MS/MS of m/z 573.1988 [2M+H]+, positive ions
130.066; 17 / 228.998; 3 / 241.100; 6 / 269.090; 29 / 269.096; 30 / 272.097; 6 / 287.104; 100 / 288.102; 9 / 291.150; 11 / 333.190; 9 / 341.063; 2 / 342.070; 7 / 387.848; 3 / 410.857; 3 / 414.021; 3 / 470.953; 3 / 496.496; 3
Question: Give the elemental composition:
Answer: C15H14N2O4
Question: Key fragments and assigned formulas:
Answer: 287.104 C15H15N2O4+; 269.090 C15H13N2O3+; 130.066 C9H8N+
Question: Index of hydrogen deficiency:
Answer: 10
Question: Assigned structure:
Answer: O=C(O)C1CC1C(=O)NCc1cc(=O)[nH]c2ccccc12
Question: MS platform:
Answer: Bruker timsTOF Pro 2
Question: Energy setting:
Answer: 40 eV
Question: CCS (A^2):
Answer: 274.3
